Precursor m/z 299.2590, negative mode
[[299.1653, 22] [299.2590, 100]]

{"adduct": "[M-H]-", "formula": "C18H36O3", "instrument": "Orbitrap ID-X", "collision_energy": "NCE 20/60 merged"}
